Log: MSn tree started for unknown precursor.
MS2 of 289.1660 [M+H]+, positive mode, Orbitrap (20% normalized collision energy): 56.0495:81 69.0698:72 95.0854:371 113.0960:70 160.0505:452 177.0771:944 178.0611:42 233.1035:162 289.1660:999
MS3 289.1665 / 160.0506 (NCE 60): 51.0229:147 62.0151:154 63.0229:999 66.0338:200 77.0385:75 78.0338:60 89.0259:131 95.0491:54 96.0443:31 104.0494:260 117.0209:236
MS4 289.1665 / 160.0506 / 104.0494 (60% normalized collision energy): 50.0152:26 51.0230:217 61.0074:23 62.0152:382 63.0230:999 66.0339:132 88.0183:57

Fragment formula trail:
C15H21N4O2+, minus C7H15NO gives C8H6N3O+, minus CN2O gives C7H6N+
{"formula": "C15H20N4O2", "name": "N-(2,2-dimethyloxan-4-yl)-1-methyl-1H-1,2,3-benzotriazole-5-carboxamide", "smiles": "N(C(=O)c1ccc2c(c1)nnn2C)C1CCOC(C)(C)C1"}
